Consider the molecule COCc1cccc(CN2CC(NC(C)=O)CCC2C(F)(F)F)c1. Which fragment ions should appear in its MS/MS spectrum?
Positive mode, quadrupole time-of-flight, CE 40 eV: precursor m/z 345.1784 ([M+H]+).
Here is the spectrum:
# High (30-100%)
105.0701
# Mid (5-30%)
77.0387 79.0544 103.0543 135.0809
